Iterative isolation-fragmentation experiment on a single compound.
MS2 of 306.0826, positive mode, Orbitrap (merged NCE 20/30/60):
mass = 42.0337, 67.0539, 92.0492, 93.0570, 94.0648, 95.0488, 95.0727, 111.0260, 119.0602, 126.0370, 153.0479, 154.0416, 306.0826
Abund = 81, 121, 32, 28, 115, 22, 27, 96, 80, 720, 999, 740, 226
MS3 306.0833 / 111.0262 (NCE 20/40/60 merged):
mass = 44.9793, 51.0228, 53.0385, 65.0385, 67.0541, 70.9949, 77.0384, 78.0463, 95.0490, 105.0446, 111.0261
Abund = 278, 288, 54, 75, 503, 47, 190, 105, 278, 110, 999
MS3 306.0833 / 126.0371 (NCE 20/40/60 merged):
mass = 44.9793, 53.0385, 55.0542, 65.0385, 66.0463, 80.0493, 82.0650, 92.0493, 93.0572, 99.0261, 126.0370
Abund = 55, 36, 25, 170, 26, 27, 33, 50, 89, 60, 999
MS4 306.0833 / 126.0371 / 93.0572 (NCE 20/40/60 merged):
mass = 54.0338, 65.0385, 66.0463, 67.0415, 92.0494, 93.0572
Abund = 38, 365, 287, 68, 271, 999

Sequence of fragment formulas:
C15H17ClN3S+, minus C9H9ClN2 gives C6H8NS+, minus HS gives C6H7N+
Q: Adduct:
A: [M+H]+
Q: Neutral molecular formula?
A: C15H16ClN3S
Q: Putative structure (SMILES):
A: CC(=NNc1nc2c(s1)CCCC2)c1ccc(Cl)cc1
